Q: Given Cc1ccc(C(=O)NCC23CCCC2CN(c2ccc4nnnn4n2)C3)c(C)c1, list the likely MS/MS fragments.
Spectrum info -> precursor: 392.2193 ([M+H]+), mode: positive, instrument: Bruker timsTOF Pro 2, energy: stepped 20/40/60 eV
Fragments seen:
+++ [30-100%]: 105.071 [C8H9+],133.066 [C9H9O+],336.208,392.220 [C21H26N7O+] | ++ [5-30%]: 79.055 [C6H7+],145.077 [C9H9N2+],146.084 [C9H10N2+],187.124,271.182 [C17H23N2O+] | + [0-5%]: 77.040 [C6H5+],103.055 [C8H7+],173.108,174.116,175.124,364.214
